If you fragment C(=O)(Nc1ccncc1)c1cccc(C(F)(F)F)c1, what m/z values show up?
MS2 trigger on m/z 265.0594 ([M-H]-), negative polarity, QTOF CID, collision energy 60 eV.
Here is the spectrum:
strong (>30%): 105.0145 [C7H2F-] 145.0274 [C7H4F3-]
medium (5-30%): 68.9970 [CF3-] 75.0244 [C6H3-] 85.0075 [C7H-] 94.0309 125.0185 125.0221
weak (<5%): 85.0102 91.0283 91.0311 119.0231 120.0290
CCS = 153.9
